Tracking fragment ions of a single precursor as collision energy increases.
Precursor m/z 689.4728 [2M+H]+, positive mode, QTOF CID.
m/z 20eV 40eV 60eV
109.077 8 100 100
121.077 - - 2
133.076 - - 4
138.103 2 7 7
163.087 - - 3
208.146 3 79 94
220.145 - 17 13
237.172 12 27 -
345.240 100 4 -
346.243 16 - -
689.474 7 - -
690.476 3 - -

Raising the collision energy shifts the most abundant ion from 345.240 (C18H29N6O+) to 109.077 (C6H9N2+).
Formula: C18H28N6O. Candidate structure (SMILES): CCN1C(=O)CCC(CNCc2c(C)n[nH]c2C)C1c1cnn(C)c1.
